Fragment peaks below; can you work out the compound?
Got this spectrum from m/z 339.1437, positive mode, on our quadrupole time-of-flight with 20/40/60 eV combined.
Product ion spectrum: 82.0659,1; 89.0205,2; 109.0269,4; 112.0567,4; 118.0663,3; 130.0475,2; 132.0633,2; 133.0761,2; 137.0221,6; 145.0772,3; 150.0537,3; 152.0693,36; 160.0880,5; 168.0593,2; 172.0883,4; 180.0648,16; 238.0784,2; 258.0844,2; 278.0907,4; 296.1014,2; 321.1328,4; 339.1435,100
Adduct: [M+H]+
Precursor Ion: C16H18F3N4O+
Formula: C16H17F3N4O
Rdbe: 9
Smiles: CN1CC(C(=O)Nc2c[nH]nc2-c2ccccc2)C(C(F)(F)F)C1
Name: (3S,4S)-1-methyl-N-(3-phenyl-1H-pyrazol-4-yl)-4-(trifluoromethyl)pyrrolidine-3-carboxamide
